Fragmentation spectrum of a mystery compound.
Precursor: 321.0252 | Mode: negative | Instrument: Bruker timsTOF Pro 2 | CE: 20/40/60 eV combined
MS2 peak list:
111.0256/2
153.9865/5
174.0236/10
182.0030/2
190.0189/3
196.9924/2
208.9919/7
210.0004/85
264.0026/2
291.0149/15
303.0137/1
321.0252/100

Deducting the [M-H]- adduct from the precursor gives 321.0252 + 1.0073 = 322.0325 Da.
101 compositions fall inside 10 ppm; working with C15H9ClF2N2O2 (+1.3 ppm; RDBE 11).
Consistent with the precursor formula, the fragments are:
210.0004 C9H4ClFN2O-, loss of C6H4FO
208.9919 C9H3ClFN2O-, loss of C6H5FO
174.0236 C9H3FN2O-, loss of C6H5ClFO
Candidate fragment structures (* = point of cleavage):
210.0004 *Cc1nc2cc(F)c(Cl)cc2c(=O)[nH]1
208.9919 *Cc1nc2cc(F)c(Cl)cc2c(=O)[nH]1
174.0236 *Cc1nc2cc(F)c(*)cc2c(=O)[nH]1
Solution: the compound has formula C15H9ClF2N2O2 and SMILES O=c1[nH]c(COc2ccc(F)cc2)nc2cc(F)c(Cl)cc12.
